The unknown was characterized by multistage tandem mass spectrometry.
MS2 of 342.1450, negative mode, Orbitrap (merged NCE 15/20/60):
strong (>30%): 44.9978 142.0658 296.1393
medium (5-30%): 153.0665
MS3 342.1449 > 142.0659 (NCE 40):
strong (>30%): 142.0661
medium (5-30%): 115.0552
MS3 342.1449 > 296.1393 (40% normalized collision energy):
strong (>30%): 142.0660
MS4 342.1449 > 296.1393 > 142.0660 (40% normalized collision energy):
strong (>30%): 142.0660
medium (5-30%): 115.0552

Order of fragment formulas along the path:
C18H20N3O4- -(C8H12N2O4)-> C10H8N-
C18H20N3O4- -(CH2O2)-> C17H18N3O2- -(C7H10N2O2)-> C10H8N-
{"adduct": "[M+HCOO]-", "formula": "C17H19N3O2", "smiles": "O=C(NCC(=O)N1CCCC1)Nc1ccc2ccccc2c1"}
